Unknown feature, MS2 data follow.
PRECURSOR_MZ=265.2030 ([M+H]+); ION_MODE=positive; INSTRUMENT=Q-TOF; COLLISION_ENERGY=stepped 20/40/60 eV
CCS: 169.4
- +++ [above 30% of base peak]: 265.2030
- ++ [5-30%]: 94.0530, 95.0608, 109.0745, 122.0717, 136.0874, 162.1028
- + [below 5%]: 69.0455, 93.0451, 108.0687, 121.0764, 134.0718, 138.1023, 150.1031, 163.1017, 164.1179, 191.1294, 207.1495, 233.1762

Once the [M+H]+ adduct is accounted for, M = 265.2030 - 1.0073 = 264.1957 Da.
At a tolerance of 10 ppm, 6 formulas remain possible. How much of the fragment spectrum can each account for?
C14H24N4O +2.7 ppm, 98%
C12H29N2O2P -3.6 ppm, 62%
C13H29ClN2O -4.2 ppm, 56%
Highest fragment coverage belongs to C14H24N4O, which deviates by +2.7 ppm and has RDBE 5.
Subformula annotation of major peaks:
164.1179 C9H14N3+, loss of C5H11NO
162.1028 C9H12N3+, loss of C5H13NO
136.0874 C7H10N3+, loss of C7H15NO
122.0717 C6H8N3+, loss of C8H17NO
95.0608 C5H7N2+, loss of C9H18N2O
94.0530 C5H6N2+, loss of C9H19N2O
Q: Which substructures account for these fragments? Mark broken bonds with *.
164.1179 *CCN(CC*)c1ccnc(C)n1
162.1028 *CCN(CC*)c1ccnc(C)n1
95.0608 *c1ccnc(C)n1
94.0530 *c1ccnc(C)n1
It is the C14H24N4O compound drawn as CCC(CN1CCN(c2ccnc(C)n2)CC1)OC.
